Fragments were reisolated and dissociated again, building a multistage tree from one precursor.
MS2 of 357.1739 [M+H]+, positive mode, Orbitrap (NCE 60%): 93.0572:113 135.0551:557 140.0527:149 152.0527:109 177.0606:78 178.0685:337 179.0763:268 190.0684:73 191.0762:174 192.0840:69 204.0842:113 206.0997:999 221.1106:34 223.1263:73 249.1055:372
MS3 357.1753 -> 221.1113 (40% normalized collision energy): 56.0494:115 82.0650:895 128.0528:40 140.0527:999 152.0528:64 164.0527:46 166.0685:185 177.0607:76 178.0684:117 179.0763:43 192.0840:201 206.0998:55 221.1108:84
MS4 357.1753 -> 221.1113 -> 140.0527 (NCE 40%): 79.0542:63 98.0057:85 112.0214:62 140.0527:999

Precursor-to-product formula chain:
C19H25N4OS+ -(C7H8N2O)-> C12H17N2S+ -(C5H7N)-> C7H10NS+
{"formula": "C19H24N4OS", "smiles": "O=C(NCc1ccncc1)N1CCC(c2nc3c(s2)CCCC3)CC1"}
